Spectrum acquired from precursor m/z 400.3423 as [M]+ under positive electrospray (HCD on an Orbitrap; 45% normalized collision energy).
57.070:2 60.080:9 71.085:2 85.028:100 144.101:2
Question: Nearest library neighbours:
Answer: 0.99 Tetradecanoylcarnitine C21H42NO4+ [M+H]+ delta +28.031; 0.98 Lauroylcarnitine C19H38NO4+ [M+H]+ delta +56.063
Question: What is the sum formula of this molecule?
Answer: C23H46NO4+
Question: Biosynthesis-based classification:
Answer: Fatty acids; Fatty esters; Fatty acyl carnitines
Question: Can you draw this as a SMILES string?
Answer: CCCCCCCCCCCCCCCC(=O)OC(CC(=O)O)C[N+](C)(C)C
Question: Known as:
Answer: Palmitoylcarnitine
Question: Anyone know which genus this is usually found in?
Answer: Homo
